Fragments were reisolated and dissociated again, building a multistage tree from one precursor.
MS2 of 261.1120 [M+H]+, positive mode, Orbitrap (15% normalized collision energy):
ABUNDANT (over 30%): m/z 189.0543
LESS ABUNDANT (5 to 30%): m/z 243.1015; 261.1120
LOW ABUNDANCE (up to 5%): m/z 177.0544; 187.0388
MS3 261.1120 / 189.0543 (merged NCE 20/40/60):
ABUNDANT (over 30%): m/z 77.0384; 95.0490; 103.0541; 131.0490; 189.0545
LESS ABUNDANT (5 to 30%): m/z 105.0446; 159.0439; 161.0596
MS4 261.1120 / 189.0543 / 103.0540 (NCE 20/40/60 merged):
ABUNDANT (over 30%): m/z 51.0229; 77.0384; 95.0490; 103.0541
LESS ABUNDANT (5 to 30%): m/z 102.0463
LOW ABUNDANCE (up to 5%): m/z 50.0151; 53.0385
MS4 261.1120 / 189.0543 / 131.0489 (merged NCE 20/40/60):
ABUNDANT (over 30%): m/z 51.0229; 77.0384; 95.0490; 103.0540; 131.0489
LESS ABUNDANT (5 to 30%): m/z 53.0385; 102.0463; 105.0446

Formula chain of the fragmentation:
C15H17O4+, minus C4H8O gives C11H9O3+, minus C3H2O3 gives C8H7+
C15H17O4+, minus C4H8O gives C11H9O3+, minus C2H2O2 gives C9H7O+
FORMULA	C15H16O4
CLASS	Phenylpropanoids and polyketides > Coumarins and derivatives
SMILES	C1(C)(C)OC1Cc1c(OC)ccc2ccc(=O)oc12
NAME	Meranzin
